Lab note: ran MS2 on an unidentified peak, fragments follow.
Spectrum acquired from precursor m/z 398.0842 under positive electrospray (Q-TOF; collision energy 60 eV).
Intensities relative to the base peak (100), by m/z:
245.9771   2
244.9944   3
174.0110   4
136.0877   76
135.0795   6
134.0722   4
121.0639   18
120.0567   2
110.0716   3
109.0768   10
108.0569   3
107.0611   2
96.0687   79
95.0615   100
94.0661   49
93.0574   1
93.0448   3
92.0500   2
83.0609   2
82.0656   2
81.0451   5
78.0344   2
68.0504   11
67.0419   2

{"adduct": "[M+H]+", "formula": "C19H16ClN5OS", "rdbe": "14", "groups": "benzene ring; thiophene; pyrimidine; aryl chloride", "smiles": "c1cc(-c2cc3ncn(Cc4nc(C5CC5)nn4C)c(=O)c3s2)ccc1Cl"}
